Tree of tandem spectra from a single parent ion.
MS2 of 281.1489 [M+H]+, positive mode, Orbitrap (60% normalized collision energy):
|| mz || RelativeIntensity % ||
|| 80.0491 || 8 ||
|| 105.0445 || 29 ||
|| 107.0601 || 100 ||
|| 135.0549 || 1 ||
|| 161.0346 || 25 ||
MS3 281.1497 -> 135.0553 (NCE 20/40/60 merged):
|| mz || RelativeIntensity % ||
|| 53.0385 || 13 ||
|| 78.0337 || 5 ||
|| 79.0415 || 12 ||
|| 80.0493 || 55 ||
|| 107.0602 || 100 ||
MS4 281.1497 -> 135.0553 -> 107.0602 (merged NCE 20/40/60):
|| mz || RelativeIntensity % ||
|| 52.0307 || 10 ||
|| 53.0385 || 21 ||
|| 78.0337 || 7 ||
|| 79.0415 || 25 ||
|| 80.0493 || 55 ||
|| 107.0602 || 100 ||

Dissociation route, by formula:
C14H21N2O4+ -(C7H14O3)-> C7H7N2O+ -(CO)-> C6H7N2+
FORMULA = C14H20N2O4
SMILES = C(C)(C)(C)OC(=O)NC(C(=O)OCC)c1ccncc1
